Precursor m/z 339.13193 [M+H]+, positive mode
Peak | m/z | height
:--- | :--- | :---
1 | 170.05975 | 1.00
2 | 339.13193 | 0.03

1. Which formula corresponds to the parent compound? C17H17F3N2O2
2. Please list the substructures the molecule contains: amide, alcohol, benzene ring, pyridine, piperidine, trifluoromethyl
3. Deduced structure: O=C(Cc1cccc2cccnc12)N1CCC(O)(C(F)(F)F)CC1
4. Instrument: Orbitrap ID-X
5. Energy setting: 20% (normalized)
